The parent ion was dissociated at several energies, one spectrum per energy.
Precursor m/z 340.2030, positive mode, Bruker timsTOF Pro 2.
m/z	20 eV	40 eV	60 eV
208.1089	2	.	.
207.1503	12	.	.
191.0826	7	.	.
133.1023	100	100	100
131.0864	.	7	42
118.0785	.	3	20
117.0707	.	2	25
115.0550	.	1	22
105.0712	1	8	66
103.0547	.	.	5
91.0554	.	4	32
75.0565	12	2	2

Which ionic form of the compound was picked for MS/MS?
[M+H]+
Note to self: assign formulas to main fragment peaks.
207.1503 C12H19N2O+, 133.1023 C10H13+, 131.0864 C10H11+, 118.0785 C9H10+, 117.0707 C9H9+, 115.0550 C9H7+, 105.0712 C8H9+, 91.0554 C7H7+
Which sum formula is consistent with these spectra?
C20H25N3O2
SMILES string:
Cc1ccc(C)c(C(C)NC(=O)CNC(=O)NCc2ccccc2)c1
